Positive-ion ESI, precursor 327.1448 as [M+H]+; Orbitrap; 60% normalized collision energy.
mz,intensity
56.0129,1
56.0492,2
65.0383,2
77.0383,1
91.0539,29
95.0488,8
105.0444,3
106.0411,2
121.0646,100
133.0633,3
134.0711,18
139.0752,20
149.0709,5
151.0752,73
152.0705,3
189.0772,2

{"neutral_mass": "326.1379", "precursor_ion": "C17H19N4O3+", "fragments": "151.0752 C9H11O2+; 139.0752 C8H11O2+; 134.0711 C7H8N3+; 121.0646 C8H9O+; 91.0539 C7H7+", "diagnostic_ions": "121.0646 = methoxybenzyl, 91.0539 = benzyl/tropylium", "formula": "C17H18N4O3", "rdbe": "11", "groups": "amide; methoxy; benzene ring; imidazole", "smiles": "COc1ccc(CNC(=O)c2ccc3nc(C)cn3n2)c(OC)c1"}
